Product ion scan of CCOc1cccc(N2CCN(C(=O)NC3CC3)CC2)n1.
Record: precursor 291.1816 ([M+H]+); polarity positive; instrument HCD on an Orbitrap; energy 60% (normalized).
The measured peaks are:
peak, Ion m/z, Abundance, label
1, 44.049, 10.9, C2H6N+
2, 70.028, 4.7, C3H4NO+
3, 70.065, 8.2, C4H8N+
4, 71.060, 3.9, C3H7N2+
5, 94.028, 15.2, C5H4NO+
6, 110.060, 2.1, C6H8NO+
7, 111.055, 2.9, C5H7N2O+
8, 112.039, 2.2, 
9, 113.071, 2.1, C5H9N2O+
10, 119.060, 4.8, C7H7N2+
11, 135.055, 5.2, C7H7N2O+
12, 137.071, 100.0, C7H9N2O+
13, 163.087, 11.9, C9H11N2O+
14, 164.082, 6.8, 
15, 165.102, 3.1, C9H13N2O+
16, 180.113, 2.8, C9H14N3O+
